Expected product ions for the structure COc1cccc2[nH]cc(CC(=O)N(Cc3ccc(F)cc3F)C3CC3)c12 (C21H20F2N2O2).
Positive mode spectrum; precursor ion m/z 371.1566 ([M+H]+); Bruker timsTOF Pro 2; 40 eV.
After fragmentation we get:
(117.058,3), (127.036,67), (130.065,30), (132.081,13), (160.076,100), (184.094,4), (286.104,4)
CCS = 181.0
